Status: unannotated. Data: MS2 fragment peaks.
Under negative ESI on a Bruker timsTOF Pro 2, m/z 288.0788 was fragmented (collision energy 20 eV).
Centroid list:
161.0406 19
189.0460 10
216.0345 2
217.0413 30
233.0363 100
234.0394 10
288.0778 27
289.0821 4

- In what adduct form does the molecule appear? [M-H]-
- Write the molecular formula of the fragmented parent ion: C14H11FN3O3-
- Provide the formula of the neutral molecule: C14H12FN3O3
- Best-matching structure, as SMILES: CCc1nonc1NC(=O)c1oc2ccc(F)cc2c1C
